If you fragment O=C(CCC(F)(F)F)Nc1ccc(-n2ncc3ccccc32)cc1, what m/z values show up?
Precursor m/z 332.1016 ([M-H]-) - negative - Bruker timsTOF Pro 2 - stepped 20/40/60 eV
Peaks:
[117.046,16] (C7H5N2-)
[216.058,6]
[218.073,55] (C14H8N3-)
[244.089,41]
[272.083,100] (C17H10N3O-)
[292.090,70] (C17H11FN3O-)
[312.096,34] (C17H12F2N3O-)
[332.104,13] (C17H13F3N3O-)
Ion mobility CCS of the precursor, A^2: 180.4
